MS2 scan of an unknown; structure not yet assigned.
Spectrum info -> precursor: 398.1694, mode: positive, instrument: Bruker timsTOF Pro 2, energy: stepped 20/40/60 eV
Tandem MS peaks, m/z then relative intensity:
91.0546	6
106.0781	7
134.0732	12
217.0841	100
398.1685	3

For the [M+H]+ case the neutral comes to 398.1694 - 1.0073 = 397.1621 Da.
109 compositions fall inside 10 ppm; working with C19H22F3N3O3 (+2.0 ppm; RDBE 9).
Diagnostic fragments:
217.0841 C11H12F3O+, loss of C8H11N3O2
91.0546 C7H7+, loss of C12H16F3N3O3; benzyl/tropylium
The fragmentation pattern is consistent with CN(Cc1cc(C)c(OCC(F)(F)F)c(C)c1)C(=O)c1nc(C)c(C)[nH]c1=O, formula C19H22F3N3O3.
